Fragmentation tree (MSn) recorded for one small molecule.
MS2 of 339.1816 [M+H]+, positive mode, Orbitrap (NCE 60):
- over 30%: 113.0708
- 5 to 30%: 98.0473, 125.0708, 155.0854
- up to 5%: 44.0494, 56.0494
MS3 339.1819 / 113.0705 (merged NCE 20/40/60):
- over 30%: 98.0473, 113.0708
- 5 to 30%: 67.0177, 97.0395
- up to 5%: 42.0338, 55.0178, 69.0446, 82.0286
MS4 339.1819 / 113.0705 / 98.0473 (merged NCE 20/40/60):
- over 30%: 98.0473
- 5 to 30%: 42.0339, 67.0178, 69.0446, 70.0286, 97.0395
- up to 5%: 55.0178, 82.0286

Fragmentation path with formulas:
C19H23N4O2+, minus C14H14N2O gives C5H9N2O+, minus CH3 gives C4H6N2O+
Molecular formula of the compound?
C19H22N4O2
Any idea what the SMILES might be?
c12ccccc1c(C(C)NC(=O)NCc1cn(C)nc1OC)ccc2
